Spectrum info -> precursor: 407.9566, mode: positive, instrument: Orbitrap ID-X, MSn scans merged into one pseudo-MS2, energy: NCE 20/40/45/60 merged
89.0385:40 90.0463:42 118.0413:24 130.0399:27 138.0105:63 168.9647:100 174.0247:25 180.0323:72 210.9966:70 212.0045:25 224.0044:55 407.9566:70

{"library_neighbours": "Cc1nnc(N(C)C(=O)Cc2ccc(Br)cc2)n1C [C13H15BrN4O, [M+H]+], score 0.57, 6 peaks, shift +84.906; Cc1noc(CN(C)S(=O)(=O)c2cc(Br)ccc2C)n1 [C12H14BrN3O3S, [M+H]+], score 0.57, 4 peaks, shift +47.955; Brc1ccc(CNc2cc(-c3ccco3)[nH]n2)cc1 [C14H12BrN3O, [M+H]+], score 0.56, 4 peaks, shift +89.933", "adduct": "[M+H]+", "formula": "C16H11BrClN3OS", "precursor_ion": "C16H12BrClN3OS+", "fragments": "224.0044 C9H7ClN3S+; 180.0323 C8H7ClN3+; 168.9647 C7H6Br+", "groups": "ketone, thioether, benzene ring, aryl chloride, aryl bromide", "smiles": "O=C(CSc1n[nH]c(-c2ccccc2Cl)n1)c1ccc(Br)cc1"}
